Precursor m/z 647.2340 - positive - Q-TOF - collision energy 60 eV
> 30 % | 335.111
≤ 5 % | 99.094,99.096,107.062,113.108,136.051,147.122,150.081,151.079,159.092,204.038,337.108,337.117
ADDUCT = [2M+Na]+
FORMULA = C16H16N4O3
FRAGMENTS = 335.111 C16H16N4NaO3+, 204.038 C7H7N3NaO3+
GROUPS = ester, amide, methoxy, benzene ring, indole, pyrazole
SMILES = COC(=O)C(Cc1c[nH]c2ccccc12)NC(=O)c1cc[nH]n1
